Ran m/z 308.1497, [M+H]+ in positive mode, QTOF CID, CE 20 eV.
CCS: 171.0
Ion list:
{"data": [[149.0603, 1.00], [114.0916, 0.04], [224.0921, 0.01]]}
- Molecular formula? C16H21NO5
- Anyone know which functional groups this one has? carboxylic acid; amide; methoxy; benzene ring
- Best-matching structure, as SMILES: COCc1cccc(C(=O)N(CC(=O)O)C2CCOCC2)c1
